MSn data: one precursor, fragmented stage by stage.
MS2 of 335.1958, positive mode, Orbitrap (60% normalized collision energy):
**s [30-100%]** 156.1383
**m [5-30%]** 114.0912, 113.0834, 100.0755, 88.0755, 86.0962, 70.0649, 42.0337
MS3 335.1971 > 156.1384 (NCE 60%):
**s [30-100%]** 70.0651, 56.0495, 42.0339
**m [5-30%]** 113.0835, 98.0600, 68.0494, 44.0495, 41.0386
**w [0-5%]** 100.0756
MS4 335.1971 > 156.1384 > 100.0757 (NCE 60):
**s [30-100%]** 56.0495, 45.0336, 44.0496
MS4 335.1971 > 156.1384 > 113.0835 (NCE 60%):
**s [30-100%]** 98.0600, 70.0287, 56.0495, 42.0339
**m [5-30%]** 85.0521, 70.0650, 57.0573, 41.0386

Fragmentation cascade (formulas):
C18H27N2O4+ -(C9H9NO3)-> C9H18NO+ -(C4H8)-> C5H10NO+
C18H27N2O4+ -(C9H9NO3)-> C9H18NO+ -(C3H7)-> C6H11NO+
Q: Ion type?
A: [M+H]+
Q: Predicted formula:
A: C18H26N2O4
Q: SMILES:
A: C1CN(C(C)C(=O)NCc2ccc(C(=O)O)cc2)CC(C(C)C)O1
